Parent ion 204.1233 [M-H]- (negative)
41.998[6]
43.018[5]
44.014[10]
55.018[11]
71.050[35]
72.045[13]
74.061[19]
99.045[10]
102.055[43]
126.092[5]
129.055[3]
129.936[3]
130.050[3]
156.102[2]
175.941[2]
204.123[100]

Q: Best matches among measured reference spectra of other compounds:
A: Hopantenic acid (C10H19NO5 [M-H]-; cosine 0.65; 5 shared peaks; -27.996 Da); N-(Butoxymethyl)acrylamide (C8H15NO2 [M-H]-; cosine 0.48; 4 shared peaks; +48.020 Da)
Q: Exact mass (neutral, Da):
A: 205.1314
Q: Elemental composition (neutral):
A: C9H19NO4
Q: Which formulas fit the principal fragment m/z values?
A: 102.055 C4H8NO2-, 74.061 C3H8NO-, 71.050 C4H7O-
Q: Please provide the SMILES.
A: CC(C)(CO)C(O)C(=O)NCCCO
Q: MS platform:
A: Orbitrap ID-X
Q: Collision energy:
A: stepped or merged NCE 20/30/60
